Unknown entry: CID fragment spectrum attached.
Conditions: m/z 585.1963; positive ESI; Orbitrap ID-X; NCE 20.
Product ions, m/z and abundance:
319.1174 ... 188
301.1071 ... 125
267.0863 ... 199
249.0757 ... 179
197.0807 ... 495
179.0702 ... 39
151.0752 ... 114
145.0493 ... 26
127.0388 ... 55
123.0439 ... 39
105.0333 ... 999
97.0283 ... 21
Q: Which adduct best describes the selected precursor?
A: [M+H]+
Q: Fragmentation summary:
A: 319.1174 C17H19O6+, 301.1071 C17H17O5+, 267.0863 C13H15O6+, 249.0757 C13H13O5+, 197.0807 C10H13O4+, 151.0752 C9H11O2+, 127.0388 C6H7O3+, 105.0333 C7H5O+
Q: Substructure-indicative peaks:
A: 105.0333 = benzoyl
Q: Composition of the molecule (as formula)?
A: C30H32O12
Q: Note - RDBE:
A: 15
Q: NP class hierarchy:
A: Terpenoids > Monoterpenoids > Pinane monoterpenoids
Q: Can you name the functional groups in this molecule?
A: ester, lactone, alcohol, glycoside, benzene ring
Q: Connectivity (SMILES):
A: CC12CC(O)C3CC1(OC1OC(COC(=O)c4ccccc4)C(O)C(O)C1O)C3(COC(=O)c1ccccc1)C(=O)O2
Q: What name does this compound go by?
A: Benzoylalbiflorin
